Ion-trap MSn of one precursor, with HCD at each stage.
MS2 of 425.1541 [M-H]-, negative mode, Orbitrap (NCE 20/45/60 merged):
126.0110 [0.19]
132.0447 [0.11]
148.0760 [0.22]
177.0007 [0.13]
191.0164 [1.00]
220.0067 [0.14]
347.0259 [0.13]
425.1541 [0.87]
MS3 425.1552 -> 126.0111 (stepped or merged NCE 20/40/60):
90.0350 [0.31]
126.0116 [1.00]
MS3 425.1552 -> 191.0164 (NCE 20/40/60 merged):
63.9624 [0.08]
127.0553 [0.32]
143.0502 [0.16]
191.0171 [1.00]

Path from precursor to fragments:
C23H25N2O4S- -(C13H18N2O2)-> C10H7O2S-
Assigned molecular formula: C23H26N2O4S
Can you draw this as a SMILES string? COc1cccc(C(CNS(=O)(=O)c2cccc3ccccc23)N2CCOCC2)c1
